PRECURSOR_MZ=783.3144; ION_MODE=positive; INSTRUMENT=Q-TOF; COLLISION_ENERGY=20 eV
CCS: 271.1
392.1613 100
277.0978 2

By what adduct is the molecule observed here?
[2M+H]+
So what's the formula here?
C22H21N3O4
Substructures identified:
carboxylic acid, amide, methoxy, benzene ring, pyrrolidine, pyrazole
What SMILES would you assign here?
COc1cccc(-c2nn(-c3ccccc3)cc2C(=O)N2CCC(C(=O)O)C2)c1
